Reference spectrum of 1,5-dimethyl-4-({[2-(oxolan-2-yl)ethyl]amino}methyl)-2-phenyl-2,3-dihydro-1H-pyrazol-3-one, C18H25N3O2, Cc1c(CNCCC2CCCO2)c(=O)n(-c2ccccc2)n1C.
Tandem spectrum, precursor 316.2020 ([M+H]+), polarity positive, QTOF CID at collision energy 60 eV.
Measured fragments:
185.072 ... 100
201.103 ... 84
93.034 ... 58
77.039 ... 40
143.074 ... 37
118.066 ... 35
117.058 ... 33
144.081 ... 31
107.061 ... 27
158.097 ... 25
157.077 ... 24
CCS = 180.4
